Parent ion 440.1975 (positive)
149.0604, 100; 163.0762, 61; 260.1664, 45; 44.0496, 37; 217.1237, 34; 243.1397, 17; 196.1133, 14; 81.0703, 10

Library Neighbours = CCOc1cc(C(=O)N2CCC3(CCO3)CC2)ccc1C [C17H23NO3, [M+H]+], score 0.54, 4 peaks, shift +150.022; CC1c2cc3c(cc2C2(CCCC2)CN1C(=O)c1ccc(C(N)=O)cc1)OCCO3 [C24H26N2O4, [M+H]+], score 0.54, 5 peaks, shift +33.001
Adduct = [M+H]+
Formula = C24H26FN3O4
Fragments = 81.0703 C6H9+; 44.0496 C2H6N+
Rdbe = 13
Smiles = c1(F)ccc(NC(=O)N2CC3(CCCC3)c3cc4c(cc3C2C)OCCO4)cc1C(N)=O
Instrument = Orbitrap ID-X
Collision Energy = 30% (normalized)
